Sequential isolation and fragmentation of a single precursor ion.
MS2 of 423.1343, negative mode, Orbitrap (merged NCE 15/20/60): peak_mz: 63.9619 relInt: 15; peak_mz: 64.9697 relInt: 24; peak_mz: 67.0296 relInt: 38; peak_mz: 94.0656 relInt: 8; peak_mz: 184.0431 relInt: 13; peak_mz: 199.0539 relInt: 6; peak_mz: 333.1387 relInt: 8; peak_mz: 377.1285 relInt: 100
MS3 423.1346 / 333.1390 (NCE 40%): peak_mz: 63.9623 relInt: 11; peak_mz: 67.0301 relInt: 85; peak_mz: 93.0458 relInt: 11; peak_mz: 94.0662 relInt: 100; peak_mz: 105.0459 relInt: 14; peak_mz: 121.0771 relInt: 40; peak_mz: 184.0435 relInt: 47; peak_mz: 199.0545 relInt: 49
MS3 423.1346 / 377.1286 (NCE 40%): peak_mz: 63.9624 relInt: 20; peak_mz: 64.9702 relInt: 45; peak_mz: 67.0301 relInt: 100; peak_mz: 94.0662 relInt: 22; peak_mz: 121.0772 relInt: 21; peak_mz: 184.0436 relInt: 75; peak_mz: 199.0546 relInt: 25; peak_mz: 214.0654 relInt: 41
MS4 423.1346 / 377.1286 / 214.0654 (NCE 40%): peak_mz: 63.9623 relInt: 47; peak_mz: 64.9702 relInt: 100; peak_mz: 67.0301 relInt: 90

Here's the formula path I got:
C18H23N4O6S-, minus C2H2O4 gives C16H21N4O2S-
C18H23N4O6S-, minus CH2O2 gives C17H21N4O4S-, minus C9H9NO2 gives C8H12N3O2S-
Question: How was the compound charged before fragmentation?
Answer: [M+HCOO]-
Question: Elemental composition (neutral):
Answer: C17H22N4O4S
Question: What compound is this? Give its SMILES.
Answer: CN(C)c1cccc(S(=O)(=O)N2CCCC(n3cc(C(=O)O)cn3)C2)c1
